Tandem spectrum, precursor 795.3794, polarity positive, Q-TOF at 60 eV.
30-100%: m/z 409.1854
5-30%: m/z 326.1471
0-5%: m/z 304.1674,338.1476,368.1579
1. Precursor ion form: [2M+Na]+
2. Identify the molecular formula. C20H26N4O4
3. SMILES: COc1ccccc1N(CCC(N)=O)C(=O)CN1CCCC1c1cc(C)no1
